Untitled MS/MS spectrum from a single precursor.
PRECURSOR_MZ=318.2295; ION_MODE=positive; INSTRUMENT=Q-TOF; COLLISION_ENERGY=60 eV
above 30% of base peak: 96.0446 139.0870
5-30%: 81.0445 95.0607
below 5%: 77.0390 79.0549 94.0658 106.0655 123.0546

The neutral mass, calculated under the [M+H]+ assumption, is 318.2295 - 1.0073 = 317.2222 Da.
Got 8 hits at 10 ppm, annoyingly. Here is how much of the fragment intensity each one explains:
C14H28FN5O2 -1.5 ppm, 93%
C17H27N5O +2.1 ppm, 100%
C15H32N3O2P -3.1 ppm, 93%
C16H31NO5 +6.3 ppm, 2%
C14H31N5OS -8.5 ppm, 93%
With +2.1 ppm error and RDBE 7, C17H27N5O fits the fragments better than the alternatives.
What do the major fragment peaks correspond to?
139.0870 C7H11N2O+, loss of C10H17N3
106.0655 C7H8N+, loss of C10H20N4O
96.0446 C5H6NO+, loss of C12H22N4
95.0607 C5H7N2+, loss of C12H21N3O
81.0445 C4H5N2+, loss of C13H23N3O
Likely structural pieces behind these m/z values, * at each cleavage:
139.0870 *CN(C)Cc1cc(C)on1
96.0446 *Cc1cc(C)on1
95.0607 *C(*)c1cnn(C)c1
81.0445 *c1cnn(C)c1
What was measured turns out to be Cc1cc(CN(C)CC2CCCN(C)C2c2cnn(C)c2)no1, i.e. C17H27N5O.
